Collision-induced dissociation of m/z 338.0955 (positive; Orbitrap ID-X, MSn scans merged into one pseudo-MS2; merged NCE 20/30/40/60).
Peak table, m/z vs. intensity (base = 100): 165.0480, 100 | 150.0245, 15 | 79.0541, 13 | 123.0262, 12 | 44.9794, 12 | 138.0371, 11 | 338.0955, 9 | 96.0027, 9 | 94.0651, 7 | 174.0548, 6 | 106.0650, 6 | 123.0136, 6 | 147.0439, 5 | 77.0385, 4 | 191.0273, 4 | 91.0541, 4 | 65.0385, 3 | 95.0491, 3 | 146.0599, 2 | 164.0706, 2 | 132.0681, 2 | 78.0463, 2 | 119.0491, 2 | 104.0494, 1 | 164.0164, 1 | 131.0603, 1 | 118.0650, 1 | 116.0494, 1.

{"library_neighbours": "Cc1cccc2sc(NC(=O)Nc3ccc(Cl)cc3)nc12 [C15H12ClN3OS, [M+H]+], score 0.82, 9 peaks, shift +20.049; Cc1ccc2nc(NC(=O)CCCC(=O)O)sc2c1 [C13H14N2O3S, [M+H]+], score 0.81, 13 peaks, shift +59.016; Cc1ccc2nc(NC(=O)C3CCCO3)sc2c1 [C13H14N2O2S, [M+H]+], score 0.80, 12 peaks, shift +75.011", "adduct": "[M+H]+", "candidate_formulas": "C8H19ClF2N5O3P (0.0 ppm), C18H15N3O2S (-0.8 ppm), C19H16NO3P (+4.3 ppm), C11H17F5NO3P (+4.8 ppm); 40 CHNOPSFCl formulas within 5 ppm", "formula": "C18H15N3O2S", "fragments": "174.0548 C10H8NO2+, 165.0480 C8H9N2S+, 150.0245 C7H6N2S+", "diagnostic_ions": "77.0385 = phenyl", "smiles": "Cc1ccc2nc(NC(=O)Cc3noc4ccc(C)cc34)sc2c1"}
